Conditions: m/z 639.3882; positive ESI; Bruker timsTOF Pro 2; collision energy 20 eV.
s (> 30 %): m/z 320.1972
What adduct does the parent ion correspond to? [2M+H]+. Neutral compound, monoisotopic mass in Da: 319.1896. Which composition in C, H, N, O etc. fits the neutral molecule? C17H25N3O3. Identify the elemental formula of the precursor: C34H51N6O6+. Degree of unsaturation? 7.
